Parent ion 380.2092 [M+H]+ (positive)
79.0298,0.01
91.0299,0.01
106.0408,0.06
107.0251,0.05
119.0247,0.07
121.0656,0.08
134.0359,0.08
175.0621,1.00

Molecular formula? C21H25N5O2
How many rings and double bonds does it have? 12
functional_groups: methoxy, urea, benzene ring, pyridine
Propose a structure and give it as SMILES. COc1ccc(C2CCCCCN2C(=O)Nc2ccc3nc(C)nn3c2)cc1
Instrument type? Bruker timsTOF Pro 2
Collision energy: 60 eV
CCS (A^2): 199.3
